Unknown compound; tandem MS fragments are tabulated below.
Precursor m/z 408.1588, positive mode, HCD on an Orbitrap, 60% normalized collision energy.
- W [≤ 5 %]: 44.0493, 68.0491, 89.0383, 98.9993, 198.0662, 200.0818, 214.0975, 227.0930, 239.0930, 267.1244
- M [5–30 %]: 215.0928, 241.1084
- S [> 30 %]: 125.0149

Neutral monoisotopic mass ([M+H]+): 408.1588 - 1.0073 = 407.1515 Da
How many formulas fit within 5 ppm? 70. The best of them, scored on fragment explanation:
C14H24Cl2FN9 -0.1 ppm, 100%
C17H19F2N7O3 -0.5 ppm, 100%
C22H22ClN5O +0.6 ppm, 100%
NOTE: C22H22ClN5O and C14H24Cl2FN9 tie on coverage -> reporting C22H22ClN5O (+0.6 ppm, RDBE 14)
Consistent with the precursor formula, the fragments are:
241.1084 C13H13N4O+, loss of C9H10ClN
215.0928 C11H11N4O+, loss of C11H12ClN
125.0149 C7H6Cl+, loss of C15H17N5O; chlorobenzyl
Putative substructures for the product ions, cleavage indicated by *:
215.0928 *N(*)c1ncnc2c1oc1nc(C)cc(C)c12
125.0149 *Cc1ccc(Cl)cc1
Everything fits Cc1cc(C)c2c(n1)oc1c(N3CCN(Cc4ccc(Cl)cc4)CC3)ncnc12, a C22H22ClN5O molecule.
